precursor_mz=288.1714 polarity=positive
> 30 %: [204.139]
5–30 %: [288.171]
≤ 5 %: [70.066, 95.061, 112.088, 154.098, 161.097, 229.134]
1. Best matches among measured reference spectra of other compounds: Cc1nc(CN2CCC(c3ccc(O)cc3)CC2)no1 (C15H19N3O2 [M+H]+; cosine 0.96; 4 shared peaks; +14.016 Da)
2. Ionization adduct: [M+H]+
3. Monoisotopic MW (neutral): 287.1634
4. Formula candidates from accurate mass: C9H21N9S (+0.2 ppm), C11H24F3N3S (-0.6 ppm), C16H21N3O2 (+2.6 ppm), C11H21F4N3O (+7.1 ppm), C13H25N3O2S (-9.1 ppm); 14 CHNOPSFCl formulas within 10 ppm
5. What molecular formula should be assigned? C16H21N3O2
6. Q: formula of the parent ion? C16H22N3O2+
7. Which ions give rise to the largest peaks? 204.139 C13H18NO+; 70.066 C4H8N+
8. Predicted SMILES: COc1ccc(C2CCN(Cc3noc(C)n3)CC2)cc1
9. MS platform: Bruker timsTOF Pro 2
10. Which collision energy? 20 eV
11. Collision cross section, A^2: 173.3
